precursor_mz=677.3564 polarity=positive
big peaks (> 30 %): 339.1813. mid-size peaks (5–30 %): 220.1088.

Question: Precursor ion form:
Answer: [2M+H]+
Question: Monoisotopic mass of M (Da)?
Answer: 338.1743
Question: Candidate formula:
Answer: C19H22N4O2
Question: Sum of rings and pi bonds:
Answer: 11
Question: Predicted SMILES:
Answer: C1c2ccccc2CN1C(=O)C1CCC(=O)N(C)C1c1cnn(C)c1
Question: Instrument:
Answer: Bruker timsTOF Pro 2
Question: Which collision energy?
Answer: 20 eV
Question: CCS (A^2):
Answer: 271.7
